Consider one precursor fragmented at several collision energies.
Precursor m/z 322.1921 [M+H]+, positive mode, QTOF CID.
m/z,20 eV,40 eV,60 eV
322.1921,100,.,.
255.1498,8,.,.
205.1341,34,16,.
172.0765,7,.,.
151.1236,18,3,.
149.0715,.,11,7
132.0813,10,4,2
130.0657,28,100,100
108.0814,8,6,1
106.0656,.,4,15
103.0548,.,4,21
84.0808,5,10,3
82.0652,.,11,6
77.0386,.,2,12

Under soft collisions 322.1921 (C20H24N3O+) leads; under hard collisions 130.0657 (C9H8N+) leads.
Q: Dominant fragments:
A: 205.1341 C12H17N2O+, 151.1236 C9H15N2+, 149.0715 C8H9N2O+, 130.0657 C9H8N+, 106.0656 C7H8N+, 103.0548 C8H7+, 82.0652 C5H8N+, 77.0386 C6H5+
Q: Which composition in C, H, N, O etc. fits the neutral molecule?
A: C20H23N3O
Q: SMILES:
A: O=C(CCn1ccc2ccccc21)N1CCC(n2cccc2)CC1
Q: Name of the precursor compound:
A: 3-(1H-indol-1-yl)-1-[4-(1H-pyrrol-1-yl)piperidin-1-yl]propan-1-one
